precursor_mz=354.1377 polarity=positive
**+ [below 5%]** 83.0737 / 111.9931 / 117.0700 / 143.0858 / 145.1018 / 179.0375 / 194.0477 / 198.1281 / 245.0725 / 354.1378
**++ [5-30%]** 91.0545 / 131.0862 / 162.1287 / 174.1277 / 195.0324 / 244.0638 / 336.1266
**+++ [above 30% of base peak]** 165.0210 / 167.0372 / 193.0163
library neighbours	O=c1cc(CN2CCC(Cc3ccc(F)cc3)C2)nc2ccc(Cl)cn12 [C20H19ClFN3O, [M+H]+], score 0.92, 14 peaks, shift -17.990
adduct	[M+H]+
candidate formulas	C20H20ClN3O (+2.6 ppm), C11H23ClF3N3O4 (-7.1 ppm), C10H23F4N5S2 (-7.6 ppm), C13H19N7O3S (+9.7 ppm); 67 CHNOPSFCl formulas within 10 ppm
formula	C20H20ClN3O
fragments	244.0638 C13H11ClN3+, 195.0324 C9H8ClN2O+, 193.0163 C9H6ClN2O+, 174.1277 C12H16N+, 167.0372 C8H8ClN2+, 165.0210 C8H6ClN2+, 162.1287 C11H16N+, 131.0862 C10H11+
rdbe	12
smiles	O=c1cc(CN2CCC(Cc3ccccc3)C2)nc2ccc(Cl)cn12
name	2-[(3-benzylpyrrolidin-1-yl)methyl]-7-chloro-4H-pyrido[1,2-a]pyrimidin-4-one
instrument	Bruker timsTOF Pro 2
collision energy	40 eV
ccs	258.8
